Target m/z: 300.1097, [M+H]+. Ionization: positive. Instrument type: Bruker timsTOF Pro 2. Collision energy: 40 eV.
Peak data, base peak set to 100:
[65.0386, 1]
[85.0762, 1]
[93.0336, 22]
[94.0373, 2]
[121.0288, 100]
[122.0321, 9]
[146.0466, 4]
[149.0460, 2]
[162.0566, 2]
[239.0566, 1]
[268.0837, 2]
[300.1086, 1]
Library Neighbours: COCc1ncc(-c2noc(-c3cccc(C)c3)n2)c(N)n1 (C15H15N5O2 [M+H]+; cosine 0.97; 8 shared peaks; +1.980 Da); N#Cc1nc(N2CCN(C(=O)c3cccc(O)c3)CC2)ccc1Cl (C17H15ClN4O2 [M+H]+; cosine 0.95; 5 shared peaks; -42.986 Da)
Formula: C14H13N5O3
Precursor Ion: C14H14N5O3+
Smiles: Oc1cccc(-c2nc(-c3cnc(COC)nc3N)no2)c1
